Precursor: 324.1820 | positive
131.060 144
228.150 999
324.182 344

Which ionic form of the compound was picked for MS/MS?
[M+H]+
Possible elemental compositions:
C18H21N5O (+0.4 ppm), C10H22F5N5O (+0.8 ppm), C15H30FNOS2 (-1.7 ppm), C13H21F4N5 (+4.4 ppm), C16H26N3O2P (-4.8 ppm); 11 CHNOPSFCl formulas within 5 ppm
From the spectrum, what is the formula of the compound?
C18H21N5O
Assign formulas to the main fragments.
228.150 C14H18N3+; 131.060 C8H7N2+
Can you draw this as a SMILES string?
c1ccn2cc(CN3CCC(COc4cnccn4)CC3)nc2c1
Instrument:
Orbitrap ID-X
Which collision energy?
NCE 20
